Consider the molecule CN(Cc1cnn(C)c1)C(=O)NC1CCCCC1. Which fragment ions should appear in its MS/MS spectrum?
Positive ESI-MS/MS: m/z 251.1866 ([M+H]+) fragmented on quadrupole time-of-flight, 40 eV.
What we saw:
95.0608 100
83.0614 11
126.1033 8
97.0761 3
